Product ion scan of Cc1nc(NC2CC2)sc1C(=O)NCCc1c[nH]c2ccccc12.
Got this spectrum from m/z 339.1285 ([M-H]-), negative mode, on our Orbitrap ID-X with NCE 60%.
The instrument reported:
41.0140 [3]
41.9979 [100]
57.9750 [3]
69.9875 [22]
70.9953 [88]
81.0450 [43]
98.0061 [9]
112.0091 [78]
127.0087 [5]
153.0479 [14]
159.0914 [16]
169.0299 [3]
